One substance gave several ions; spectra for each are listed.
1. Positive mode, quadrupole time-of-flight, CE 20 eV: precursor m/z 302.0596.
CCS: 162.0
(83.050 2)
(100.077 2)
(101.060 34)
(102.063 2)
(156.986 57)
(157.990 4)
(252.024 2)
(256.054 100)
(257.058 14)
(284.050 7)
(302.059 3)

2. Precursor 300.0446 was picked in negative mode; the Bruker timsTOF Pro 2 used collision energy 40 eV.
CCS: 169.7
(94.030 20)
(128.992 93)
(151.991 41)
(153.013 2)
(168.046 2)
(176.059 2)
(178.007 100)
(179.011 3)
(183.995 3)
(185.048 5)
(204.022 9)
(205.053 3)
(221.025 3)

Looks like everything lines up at 301.0523 from 302.0596 as [M+H]+, 301.0519 from 300.0446 as [M-H]- neutral.
Chemical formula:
C13H13ClFNO4
List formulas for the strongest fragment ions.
from the [M-H]- precursor, 204.022 C11H7ClNO-, 178.007 C9H5ClNO-, 151.991 C7H3ClNO-, 128.992 C6H3ClF-, 94.030 C5H4NO-
Structure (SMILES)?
COC1CC(NC(=O)c2cc(Cl)ccc2F)(C(=O)O)C1
